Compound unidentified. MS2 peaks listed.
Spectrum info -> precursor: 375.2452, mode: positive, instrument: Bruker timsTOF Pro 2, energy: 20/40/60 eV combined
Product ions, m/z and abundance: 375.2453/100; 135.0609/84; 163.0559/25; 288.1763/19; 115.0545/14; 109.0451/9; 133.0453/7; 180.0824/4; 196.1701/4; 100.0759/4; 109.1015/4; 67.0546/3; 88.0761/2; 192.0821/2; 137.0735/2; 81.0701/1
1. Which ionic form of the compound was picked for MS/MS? [M+H]+
2. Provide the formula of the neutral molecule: C22H31FN2O2
3. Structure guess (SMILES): C1CN(CC2(CNC(=O)C3(c4cccc(F)c4)CC3)CCCCC2)CCO1
4. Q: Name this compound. 1-(3-fluorophenyl)-N-({1-[(morpholin-4-yl)methyl]cyclohexyl}methyl)cyclopropane-1-carboxamide
